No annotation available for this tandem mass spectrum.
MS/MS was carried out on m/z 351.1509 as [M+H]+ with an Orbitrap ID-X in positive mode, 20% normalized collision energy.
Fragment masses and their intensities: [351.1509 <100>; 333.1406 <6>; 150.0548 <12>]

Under [M+H]+, neutral M equals 351.1509 - 1.0073 = 350.1436 Da.
Accurate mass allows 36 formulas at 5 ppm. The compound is C18H20F2N2O3 (-1.6 ppm, 9 rings plus double bonds).
What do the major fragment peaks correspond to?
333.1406 C18H19F2N2O2+, loss of water (H2O)
150.0548 C8H8NO2+, loss of C10H13F2NO
Structural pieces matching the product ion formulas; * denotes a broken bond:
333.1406 *C(c1c(F)cccc1F)C(CC)NC(=O)c1cc(CC)[nH]c(=O)c1
150.0548 *C(=O)c1cc(CC)[nH]c(=O)c1
What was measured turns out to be CCc1cc(C(=O)NC(CC)C(O)c2c(F)cccc2F)cc(=O)[nH]1, i.e. C18H20F2N2O3.
